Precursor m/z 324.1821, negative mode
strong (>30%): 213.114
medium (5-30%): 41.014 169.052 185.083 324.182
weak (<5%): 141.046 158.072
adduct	[M-H]-
formula	C18H23N5O
precursor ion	C18H22N5O-
smiles	O=C(NC1CCCC1)N1CCCC1c1nc(-c2ccccc2)n[nH]1
instrument	Orbitrap ID-X, MSn scans merged into one pseudo-MS2
collision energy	NCE 20/30/40/60 merged
